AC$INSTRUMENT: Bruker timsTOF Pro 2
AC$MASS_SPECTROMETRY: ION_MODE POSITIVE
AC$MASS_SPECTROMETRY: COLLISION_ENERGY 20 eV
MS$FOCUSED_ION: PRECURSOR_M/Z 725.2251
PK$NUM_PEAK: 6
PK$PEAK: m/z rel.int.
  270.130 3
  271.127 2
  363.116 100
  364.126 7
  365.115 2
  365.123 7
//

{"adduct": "[2M+H]+", "formula": "C18H19FN2O3S", "name": "N-[(2-fluorophenyl)methyl]-N-methyl-4-(2-oxopyrrolidin-1-yl)benzene-1-sulfonamide", "smiles": "CN(Cc1ccccc1F)S(=O)(=O)c1ccc(N2CCCC2=O)cc1"}
